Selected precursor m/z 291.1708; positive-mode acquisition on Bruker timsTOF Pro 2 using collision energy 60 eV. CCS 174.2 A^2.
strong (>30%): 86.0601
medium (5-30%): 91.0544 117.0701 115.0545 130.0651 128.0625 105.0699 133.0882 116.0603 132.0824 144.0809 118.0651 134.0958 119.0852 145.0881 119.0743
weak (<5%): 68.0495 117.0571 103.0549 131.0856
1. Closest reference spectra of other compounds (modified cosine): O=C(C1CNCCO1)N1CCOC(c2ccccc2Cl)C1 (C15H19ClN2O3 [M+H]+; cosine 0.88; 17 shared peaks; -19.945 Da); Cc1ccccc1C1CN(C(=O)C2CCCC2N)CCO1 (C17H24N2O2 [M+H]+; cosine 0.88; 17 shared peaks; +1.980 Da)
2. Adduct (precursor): [M+H]+
3. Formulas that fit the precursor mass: C16H22N2O3 (+1.7 ppm), C11H23ClN6O (+4.6 ppm), C14H19FN6 (-6.9 ppm); 14 CHNOPSFCl formulas within 10 ppm
4. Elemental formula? C16H22N2O3
5. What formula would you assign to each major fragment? 130.0651 C9H8N+; 117.0701 C9H9+; 115.0545 C9H7+; 91.0544 C7H7+; 86.0601 C4H8NO+
6. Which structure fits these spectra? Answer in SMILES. Cc1ccccc1C1CN(C(=O)C2CNCCO2)CCO1
7. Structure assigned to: 2-(2-methylphenyl)-4-(morpholine-2-carbonyl)morpholine
